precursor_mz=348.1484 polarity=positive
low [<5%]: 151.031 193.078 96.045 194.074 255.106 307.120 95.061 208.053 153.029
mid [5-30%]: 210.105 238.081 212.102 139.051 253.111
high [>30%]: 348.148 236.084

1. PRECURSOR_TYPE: [M+H]+
2. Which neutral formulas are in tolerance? C13H25ClF3N3S (+0.4 ppm), C11H21F4N5OS (+2.4 ppm), C18H22ClN3O2 (+3.1 ppm), C15H26Cl2F3N (+4.9 ppm); 65 CHNOPSFCl formulas within 10 ppm
3. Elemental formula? C18H22ClN3O2
4. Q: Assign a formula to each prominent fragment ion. 236.084 C13H15ClNO+; 210.105 C12H17ClN+; 139.051 C6H7N2O2+
5. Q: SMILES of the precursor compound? Cc1cc(CNC(=O)N2CCC(C)(c3ccc(Cl)cc3)CC2)on1
6. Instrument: Bruker timsTOF Pro 2
7. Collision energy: 20 eV
8. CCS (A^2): 183.7
